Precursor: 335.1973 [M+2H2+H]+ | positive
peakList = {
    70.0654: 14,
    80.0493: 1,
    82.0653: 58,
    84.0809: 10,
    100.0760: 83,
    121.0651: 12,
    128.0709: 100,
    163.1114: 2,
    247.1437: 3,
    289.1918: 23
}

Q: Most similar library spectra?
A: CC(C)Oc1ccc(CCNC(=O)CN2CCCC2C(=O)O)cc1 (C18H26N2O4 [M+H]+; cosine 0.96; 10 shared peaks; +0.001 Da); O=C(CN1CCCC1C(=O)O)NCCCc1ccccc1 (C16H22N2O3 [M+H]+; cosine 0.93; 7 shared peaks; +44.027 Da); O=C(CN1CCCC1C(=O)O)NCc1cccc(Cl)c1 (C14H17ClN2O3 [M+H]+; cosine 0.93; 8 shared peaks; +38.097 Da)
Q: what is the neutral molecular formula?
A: C18H22N2O4
Q: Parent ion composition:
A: C18H27N2O4+
Q: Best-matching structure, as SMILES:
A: C(=O)(O)CC1CN(C(=O)CCc2c[nH]c3c(C)cccc23)CCO1
Q: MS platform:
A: Bruker timsTOF Pro 2
Q: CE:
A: 40 eV
Q: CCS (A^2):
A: 176.4
